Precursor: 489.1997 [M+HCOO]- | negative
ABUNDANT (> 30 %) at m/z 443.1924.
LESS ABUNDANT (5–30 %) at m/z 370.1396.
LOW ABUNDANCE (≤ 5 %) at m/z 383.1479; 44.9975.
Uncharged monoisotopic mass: 444.2009
Molecular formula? C22H28N4O6
Identify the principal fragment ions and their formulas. 443.1924 C22H27N4O6-, 370.1396 C19H20N3O5-
SMILES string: O=C1c2c(O)ccc(O)c2C(=O)c2c(NCCNCCO)ccc(NCCNCCO)c21
Identified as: mitoxantrone
Instrument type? Orbitrap ID-X
Energy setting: NCE 20%
